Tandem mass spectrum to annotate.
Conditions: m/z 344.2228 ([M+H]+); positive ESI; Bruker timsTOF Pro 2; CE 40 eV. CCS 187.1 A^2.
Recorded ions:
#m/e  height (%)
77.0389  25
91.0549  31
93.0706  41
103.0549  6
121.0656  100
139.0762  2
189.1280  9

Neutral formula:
C21H29NO3
Inferred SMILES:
O=C(NCCc1ccc(OC2CCCC2)cc1)C1CC12CCOCC2
